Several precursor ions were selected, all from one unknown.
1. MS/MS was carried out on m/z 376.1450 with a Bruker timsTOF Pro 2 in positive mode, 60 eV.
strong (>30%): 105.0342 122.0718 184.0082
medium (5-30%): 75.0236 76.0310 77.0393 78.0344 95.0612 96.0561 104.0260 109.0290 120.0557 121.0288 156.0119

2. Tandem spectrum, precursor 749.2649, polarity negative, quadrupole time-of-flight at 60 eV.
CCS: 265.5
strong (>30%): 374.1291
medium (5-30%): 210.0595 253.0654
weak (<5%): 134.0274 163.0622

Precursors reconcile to 375.1377 from 376.1450 as [M+H]+, 375.1361 from 749.2649 as [2M-H]-.
FORMULA: C17H21N5O3S
FRAGMENTS: from the [M+H]+ precursor, 184.0082 C7H6NO3S+, 122.0718 C6H8N3+, 105.0342 C7H5O+, 77.0393 C6H5+, 76.0310 C6H4+
SMILES: O=C(NC1CCc2ncnn2C1)c1cccc(S(=O)(=O)NCC2CC2)c1
